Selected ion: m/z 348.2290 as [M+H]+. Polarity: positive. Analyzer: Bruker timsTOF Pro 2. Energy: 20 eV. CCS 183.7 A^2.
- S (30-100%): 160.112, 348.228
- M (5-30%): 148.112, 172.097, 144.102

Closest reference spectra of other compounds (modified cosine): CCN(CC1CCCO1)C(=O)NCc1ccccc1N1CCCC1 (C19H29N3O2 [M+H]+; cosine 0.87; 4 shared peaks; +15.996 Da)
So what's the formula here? C19H29N3O3
Which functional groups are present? amide; methoxy; aniline nitrogen; benzene ring; pyrrolidine
2D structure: COCC(=O)NC(C(=O)NCc1ccccc1N1CCCC1)C(C)C
